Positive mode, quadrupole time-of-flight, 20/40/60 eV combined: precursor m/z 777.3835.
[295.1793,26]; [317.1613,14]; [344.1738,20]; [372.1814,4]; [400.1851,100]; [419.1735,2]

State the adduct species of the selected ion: [2M+Na]+
Molecular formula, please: C20H23N7O
What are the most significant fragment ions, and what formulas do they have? 400.1851 C20H23N7NaO+
Structure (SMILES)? Cc1cccc2c1N(C(=O)C1CCN(c3ccc4nnnn4n3)CC1)CCC2
